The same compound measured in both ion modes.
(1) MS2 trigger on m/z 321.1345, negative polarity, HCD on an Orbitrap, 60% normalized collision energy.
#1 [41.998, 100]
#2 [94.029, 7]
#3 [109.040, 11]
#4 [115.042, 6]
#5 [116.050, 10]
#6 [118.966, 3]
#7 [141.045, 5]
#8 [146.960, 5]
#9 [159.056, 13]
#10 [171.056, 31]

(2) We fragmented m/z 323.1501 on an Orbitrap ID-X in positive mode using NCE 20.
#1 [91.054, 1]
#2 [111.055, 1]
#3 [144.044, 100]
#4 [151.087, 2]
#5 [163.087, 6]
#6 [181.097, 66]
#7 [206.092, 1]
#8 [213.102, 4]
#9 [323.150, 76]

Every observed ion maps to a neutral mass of 322.1418 from 321.1345 as [M-H]-, 322.1428 from 323.1501 as [M+H]+.
{"formula": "C18H18N4O2", "fragments": "from the [M-H]- precursor, 171.056 C10H7N2O-, 159.056 C9H7N2O-, 116.050 C8H6N-, 109.040 C5H5N2O-, 41.998 CNO-", "smiles": "Cc1ccc(=O)n(CC2CN(C(=O)c3ccc4cc[nH]c4c3)C2)n1"}
